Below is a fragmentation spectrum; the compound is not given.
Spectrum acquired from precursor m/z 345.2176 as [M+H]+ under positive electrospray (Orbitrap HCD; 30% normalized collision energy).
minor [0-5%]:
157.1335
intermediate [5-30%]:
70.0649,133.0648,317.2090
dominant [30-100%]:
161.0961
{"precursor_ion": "C20H29N2O3+", "formula": "C20H28N2O3", "smiles": "C1CC(N(C)C(C)=O)CCN1C(=O)C1(c2ccc(OC)cc2)CCC1"}
